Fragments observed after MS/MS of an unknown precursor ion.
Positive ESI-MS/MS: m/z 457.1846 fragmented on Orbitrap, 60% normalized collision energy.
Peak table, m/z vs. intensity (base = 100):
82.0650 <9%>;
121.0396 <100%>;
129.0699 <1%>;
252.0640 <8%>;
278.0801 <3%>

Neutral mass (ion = [M+H]+): 457.1846 - 1.0073 = 456.1773 Da.
119 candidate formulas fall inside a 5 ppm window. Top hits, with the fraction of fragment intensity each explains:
C24H23F3N4O2 0.0 ppm, 100%
C22H20N10O2 +0.6 ppm, 100%
C19H29FN6O2S2 -0.9 ppm, 100%
Explained-intensity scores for C24H23F3N4O2 and C22H20N10O2 are indistinguishable; the molecular formula is C24H23F3N4O2 (0.0 ppm, RDBE 14).
Interpretation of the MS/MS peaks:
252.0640 C13H9F3NO+, loss of C11H15N3O
121.0396 C6H5N2O+, loss of C18H19F3N2O
82.0650 C5H8N+, loss of C19H16F3N3O2
Observed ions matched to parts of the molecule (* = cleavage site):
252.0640 *Cc1cccc(Oc2ccc(C(F)(F)F)cn2)c1
121.0396 *C(=O)Nc1cccnc1
82.0650 *C1CCN(*)CC1
All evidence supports C24H23F3N4O2 with the connectivity O=C(Nc1cccnc1)N1CCC(Cc2cccc(Oc3ccc(C(F)(F)F)cn3)c2)CC1.
Similar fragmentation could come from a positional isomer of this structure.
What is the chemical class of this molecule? Piperidines / Benzylpiperidines
